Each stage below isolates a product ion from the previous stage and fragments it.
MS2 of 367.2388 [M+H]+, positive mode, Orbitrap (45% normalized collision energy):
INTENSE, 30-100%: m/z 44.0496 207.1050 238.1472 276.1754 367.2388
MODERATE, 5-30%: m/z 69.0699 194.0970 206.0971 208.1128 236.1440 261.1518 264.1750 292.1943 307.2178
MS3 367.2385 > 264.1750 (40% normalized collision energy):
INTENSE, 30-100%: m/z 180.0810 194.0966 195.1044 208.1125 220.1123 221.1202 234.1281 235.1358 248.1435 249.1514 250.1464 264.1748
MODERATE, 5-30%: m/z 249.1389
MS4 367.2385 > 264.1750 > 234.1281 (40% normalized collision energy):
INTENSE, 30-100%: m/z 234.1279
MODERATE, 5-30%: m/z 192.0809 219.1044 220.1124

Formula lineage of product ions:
C23H31N2O2+ -(C4H9NO2)-> C19H22N+ -(C2H6)-> C17H16N+
1. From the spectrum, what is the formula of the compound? C23H30N2O2
2. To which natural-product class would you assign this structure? Alkaloids > Tryptophan alkaloids > Ergot alkaloids
3. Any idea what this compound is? Fumigaclavine C
4. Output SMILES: C12c3cccc4[nH]c(C(C)(C)C=C)c(c34)CC1N(C)CC(C)C2OC(C)=O
